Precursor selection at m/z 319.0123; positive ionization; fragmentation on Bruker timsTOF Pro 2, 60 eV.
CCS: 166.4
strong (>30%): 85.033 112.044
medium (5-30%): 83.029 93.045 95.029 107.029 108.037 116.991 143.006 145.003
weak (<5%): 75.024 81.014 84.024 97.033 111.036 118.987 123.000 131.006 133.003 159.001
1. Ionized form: [M+H]+
2. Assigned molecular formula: C12H9ClF2N2O2S
3. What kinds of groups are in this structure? aniline nitrogen; sulfonamide; benzene ring; pyridine; aryl fluoride; aryl chloride
4. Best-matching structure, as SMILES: Cc1cc(S(=O)(=O)Nc2ccncc2F)c(Cl)cc1F
